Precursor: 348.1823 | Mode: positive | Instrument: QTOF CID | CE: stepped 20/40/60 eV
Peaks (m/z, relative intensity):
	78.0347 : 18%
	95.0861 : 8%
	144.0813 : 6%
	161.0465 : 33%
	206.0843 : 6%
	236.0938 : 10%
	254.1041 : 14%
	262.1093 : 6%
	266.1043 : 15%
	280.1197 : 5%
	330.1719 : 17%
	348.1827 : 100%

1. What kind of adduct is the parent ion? [M+H]+
2. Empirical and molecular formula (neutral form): C20H21N5O
3. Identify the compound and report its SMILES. Cn1nnc2c(C(=O)N3c4ccccc4C4(C)CCCCC34)ccnc21
